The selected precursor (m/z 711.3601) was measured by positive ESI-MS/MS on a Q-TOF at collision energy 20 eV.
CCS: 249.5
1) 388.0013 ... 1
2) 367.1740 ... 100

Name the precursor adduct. [2M+Na]+
Monoisotopic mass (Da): 344.1848
Which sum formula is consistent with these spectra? C18H24N4O3
Fragment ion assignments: 367.1740 C18H24N4NaO3+
